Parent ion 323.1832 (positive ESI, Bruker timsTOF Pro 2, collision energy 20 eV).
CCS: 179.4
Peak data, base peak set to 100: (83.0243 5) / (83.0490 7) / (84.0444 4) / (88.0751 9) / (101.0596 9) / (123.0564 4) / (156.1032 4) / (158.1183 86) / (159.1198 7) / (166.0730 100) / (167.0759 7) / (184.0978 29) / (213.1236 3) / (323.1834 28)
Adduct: [M+H]+
Neutral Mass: 322.1753
Precursor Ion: C14H23N6O3+
Fragments: 184.0978 C9H14NO3+, 166.0730 C6H8N5O+, 158.1183 C8H16NO2+, 101.0596 C5H9O2+, 88.0751 C4H10NO+, 84.0444 C4H6NO+, 83.0490 C5H7O+, 83.0243 C3H3N2O+
Formula: C14H22N6O3
Rdbe: 7
Groups: urea, morpholine
Smiles: CC1CN(C(=O)NCc2nnnn2C2CC2)CC2(CCOC2)O1
